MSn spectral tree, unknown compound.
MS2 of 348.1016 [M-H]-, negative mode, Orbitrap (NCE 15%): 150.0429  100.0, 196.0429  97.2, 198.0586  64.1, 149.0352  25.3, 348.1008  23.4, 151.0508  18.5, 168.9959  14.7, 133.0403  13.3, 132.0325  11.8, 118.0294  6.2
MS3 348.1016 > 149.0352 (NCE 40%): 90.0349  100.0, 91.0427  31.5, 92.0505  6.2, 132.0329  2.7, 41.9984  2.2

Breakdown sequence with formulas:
C16H18N3O4S- -(C9H13NO2S)-> C7H5N2O2-
{"formula": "C16H19N3O4S", "class": "Benzenoids > Benzene and substituted derivatives > Benzenesulfonamides", "smiles": "CN(C)Cc1ccc(S(=O)(=O)n2ccc(C=CC(=O)NO)c2)cc1", "name": "Resminostat"}
